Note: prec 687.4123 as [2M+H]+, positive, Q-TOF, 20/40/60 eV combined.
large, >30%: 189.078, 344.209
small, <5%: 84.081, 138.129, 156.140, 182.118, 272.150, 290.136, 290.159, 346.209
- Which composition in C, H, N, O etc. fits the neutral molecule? C18H25N5O2
- Candidate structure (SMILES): c12cc(NC(=O)N3CCC(OC4CCC4)CC3)cnc1n(C)nc2C
